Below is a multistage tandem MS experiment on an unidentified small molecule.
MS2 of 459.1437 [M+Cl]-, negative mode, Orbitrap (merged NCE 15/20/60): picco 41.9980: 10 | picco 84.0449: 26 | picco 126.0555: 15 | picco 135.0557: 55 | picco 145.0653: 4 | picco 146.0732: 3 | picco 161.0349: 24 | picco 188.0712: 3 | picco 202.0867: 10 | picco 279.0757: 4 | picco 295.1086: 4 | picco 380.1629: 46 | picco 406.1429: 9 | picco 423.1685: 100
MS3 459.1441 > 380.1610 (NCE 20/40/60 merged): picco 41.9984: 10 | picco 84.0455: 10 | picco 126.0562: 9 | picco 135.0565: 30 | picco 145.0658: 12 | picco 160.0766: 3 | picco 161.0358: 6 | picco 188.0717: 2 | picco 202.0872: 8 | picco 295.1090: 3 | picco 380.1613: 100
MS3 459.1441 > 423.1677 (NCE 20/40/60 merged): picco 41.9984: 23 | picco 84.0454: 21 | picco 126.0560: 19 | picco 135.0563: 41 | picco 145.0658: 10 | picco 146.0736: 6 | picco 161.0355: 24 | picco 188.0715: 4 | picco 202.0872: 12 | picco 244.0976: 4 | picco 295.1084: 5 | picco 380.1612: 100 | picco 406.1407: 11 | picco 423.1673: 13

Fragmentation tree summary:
C22H24ClN4O5- -(CH2ClNO)-> C21H22N3O4-
C22H24ClN4O5- -(ClH)-> C22H23N4O5-
Which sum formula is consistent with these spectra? C22H24N4O5. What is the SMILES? COc1ccc(C2C(C(=O)Nc3cccc(C(=O)NC(N)=O)c3)CCC(=O)N2C)cc1.
